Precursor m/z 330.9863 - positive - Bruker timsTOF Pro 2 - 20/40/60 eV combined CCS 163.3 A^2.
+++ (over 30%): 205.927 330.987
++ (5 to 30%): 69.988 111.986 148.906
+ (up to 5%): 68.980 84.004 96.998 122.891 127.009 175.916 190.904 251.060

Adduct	[M+H]+
Neutral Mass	329.9786
Formula	C10H11BrN4O2S
Fragments	205.927 C5H5BrNOS+; 111.986 C4H2NOS+; 96.998 C4H3NS+
Smiles	COc1nsc(CNc2nnc(C3CC3)o2)c1Br
